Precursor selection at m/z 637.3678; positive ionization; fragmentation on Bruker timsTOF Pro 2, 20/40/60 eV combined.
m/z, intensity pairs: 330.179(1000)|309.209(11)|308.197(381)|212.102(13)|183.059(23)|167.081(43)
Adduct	[2M+Na]+
Formula	C16H25N3O3
Precursor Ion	C32H50N6NaO6+
Smiles	COC(=O)c1c(C)nn(CC(=O)N2C(C)CCCC2C)c1C
